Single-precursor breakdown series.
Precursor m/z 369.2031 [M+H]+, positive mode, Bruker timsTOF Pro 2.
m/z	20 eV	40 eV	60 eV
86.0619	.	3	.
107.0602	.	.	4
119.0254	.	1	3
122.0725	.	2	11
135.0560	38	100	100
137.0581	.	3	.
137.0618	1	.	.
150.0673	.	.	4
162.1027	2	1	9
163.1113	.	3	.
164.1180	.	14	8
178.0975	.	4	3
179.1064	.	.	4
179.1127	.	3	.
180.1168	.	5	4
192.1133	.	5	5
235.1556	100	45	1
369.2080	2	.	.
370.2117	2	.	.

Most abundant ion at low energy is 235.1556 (C12H19N4O+); at high energy it is 135.0560 (C7H7N2O+).
- Major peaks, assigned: 235.1556 C12H19N4O+; 164.1180 C9H14N3+; 135.0560 C7H7N2O+; 122.0725 C6H8N3+
- Give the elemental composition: C19H24N6O2
- What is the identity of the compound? N-(6-methylpyridin-3-yl)-2-[2-(pyrrolidin-1-yl)pyrimidin-4-yl]morpholine-4-carboxamide
- Propose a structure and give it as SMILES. Cc1ccc(NC(=O)N2CCOC(c3ccnc(N4CCCC4)n3)C2)cn1
